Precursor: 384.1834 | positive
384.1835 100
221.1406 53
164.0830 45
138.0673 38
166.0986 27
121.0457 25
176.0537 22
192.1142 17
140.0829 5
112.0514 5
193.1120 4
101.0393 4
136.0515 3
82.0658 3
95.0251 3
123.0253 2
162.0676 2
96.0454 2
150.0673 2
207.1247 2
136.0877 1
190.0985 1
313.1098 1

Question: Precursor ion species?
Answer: [M+H]+
Question: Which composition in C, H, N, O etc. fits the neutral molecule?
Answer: C20H22FN5O2
Question: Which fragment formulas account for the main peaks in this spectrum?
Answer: 193.1120 C11H14FN2+
Question: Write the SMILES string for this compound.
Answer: c1(-c2cnc(CN3CCN(c4nccc(OCC)n4)CC3)o2)ccccc1F
Question: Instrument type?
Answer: Bruker timsTOF Pro 2
Question: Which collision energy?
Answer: stepped 20/40/60 eV
Question: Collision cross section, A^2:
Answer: 196.0
